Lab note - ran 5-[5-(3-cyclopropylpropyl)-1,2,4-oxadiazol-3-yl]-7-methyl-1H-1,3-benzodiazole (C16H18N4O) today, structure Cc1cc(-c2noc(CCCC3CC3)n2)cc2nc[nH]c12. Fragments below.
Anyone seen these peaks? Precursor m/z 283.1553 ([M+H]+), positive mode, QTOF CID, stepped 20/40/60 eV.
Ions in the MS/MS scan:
131.061,11
132.068,9
157.064,4
158.071,36
173.083,18
174.067,34
227.093,5
283.156,100
